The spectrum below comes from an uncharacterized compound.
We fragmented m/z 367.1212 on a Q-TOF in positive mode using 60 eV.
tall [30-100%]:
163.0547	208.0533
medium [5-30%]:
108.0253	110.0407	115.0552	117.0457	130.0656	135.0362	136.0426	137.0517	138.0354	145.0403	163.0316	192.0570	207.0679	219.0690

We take [M+H]+, so the intact neutral weighs 367.1212 - 1.0073 = 366.1139 Da.
Of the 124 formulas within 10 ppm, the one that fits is C19H15FN4O3 (+3.0 ppm, RDBE 14).
Peak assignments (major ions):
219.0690 C10H8FN4O+, loss of C9H8O2
207.0679 C9H8FN4O+, loss of C10H8O2
192.0570 C9H7FN3O+, loss of C10H9NO2
138.0354 C7H5FNO+, loss of C12H11N3O2
130.0656 C9H8N+, loss of C10H8FN3O3
110.0407 C6H5FN+, loss of C13H11N3O3
108.0253 C6H3FN+, loss of C13H13N3O3
Annotation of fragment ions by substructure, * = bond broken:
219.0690 *CN(*)C(=O)c1ccc(-n2cncn2)c(F)c1
207.0679 *N(*)C(=O)c1ccc(-n2cncn2)c(F)c1
192.0570 *C(=O)c1ccc(-n2cncn2)c(F)c1
130.0656 *C1Cc2ccccc2CN1*
It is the C19H15FN4O3 compound drawn as O=C(O)C1Cc2ccccc2CN1C(=O)c1ccc(-n2cncn2)c(F)c1.
